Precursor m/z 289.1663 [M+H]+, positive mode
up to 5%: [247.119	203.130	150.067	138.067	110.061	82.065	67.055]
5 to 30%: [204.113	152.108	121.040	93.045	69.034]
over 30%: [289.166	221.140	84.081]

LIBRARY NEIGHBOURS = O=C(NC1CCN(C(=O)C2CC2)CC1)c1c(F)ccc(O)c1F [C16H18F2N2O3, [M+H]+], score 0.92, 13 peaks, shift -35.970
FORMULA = C15H20N4O2
DIAGNOSTIC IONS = 84.081 = tetrahydropyridinium (piperidine type)
SMILES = C1CC(NC(=O)c2cnc(C)cn2)CCN1C(=O)C1CC1
INSTRUMENT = Bruker timsTOF Pro 2
COLLISION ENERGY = 20/40/60 eV combined
CCS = 169.1
